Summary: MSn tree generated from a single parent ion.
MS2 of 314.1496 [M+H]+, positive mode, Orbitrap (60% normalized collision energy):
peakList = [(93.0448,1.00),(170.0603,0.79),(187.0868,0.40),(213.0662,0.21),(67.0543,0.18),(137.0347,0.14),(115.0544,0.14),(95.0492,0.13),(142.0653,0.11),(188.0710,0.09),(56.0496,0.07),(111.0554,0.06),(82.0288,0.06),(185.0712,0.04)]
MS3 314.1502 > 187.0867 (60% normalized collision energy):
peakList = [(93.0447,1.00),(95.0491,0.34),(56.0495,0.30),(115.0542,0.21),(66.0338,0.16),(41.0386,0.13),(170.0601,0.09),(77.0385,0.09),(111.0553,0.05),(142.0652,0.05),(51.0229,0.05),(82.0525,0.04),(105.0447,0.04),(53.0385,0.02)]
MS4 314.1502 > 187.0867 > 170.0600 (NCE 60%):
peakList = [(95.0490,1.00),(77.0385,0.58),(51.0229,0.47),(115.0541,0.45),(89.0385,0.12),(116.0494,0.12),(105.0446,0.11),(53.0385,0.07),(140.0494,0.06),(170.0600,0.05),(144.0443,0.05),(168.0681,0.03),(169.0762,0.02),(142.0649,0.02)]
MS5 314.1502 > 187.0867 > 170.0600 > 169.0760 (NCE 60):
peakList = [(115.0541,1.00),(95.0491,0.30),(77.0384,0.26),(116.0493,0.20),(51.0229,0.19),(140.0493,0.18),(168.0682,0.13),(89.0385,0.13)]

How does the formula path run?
C17H20N3O3+ -(C6H9NO2)-> C11H11N2O+ -(H3N)-> C11H8NO+
FORMULA	C17H19N3O3
SMILES	O=C(NCC1CC(O)C1)Nc1cccc(Oc2ccccc2)n1
